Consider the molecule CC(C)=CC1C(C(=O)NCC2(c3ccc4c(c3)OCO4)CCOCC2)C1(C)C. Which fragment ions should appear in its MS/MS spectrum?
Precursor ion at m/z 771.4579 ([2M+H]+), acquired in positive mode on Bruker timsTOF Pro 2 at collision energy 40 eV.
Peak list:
123.118, 0.31 "C9H15+"; 151.113, 1.00 "C10H15O+"; 219.103, 0.09 "C13H15O3+"; 262.111, 0.11 "C14H16NO4+"; 386.234, 0.74 "C23H32NO4+"
